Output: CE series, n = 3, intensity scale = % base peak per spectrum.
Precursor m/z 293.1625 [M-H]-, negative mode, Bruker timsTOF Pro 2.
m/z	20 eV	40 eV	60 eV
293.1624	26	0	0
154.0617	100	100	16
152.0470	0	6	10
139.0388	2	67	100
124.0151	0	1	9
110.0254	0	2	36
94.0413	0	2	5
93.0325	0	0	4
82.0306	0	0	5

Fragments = 154.0617 C6H8N3O2-; 110.0254 C5H4NO2-
Formula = C14H22N4O3
Smiles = COC(=O)c1cc(NC(=O)NCC2(C(C)C)CC2)n(C)n1
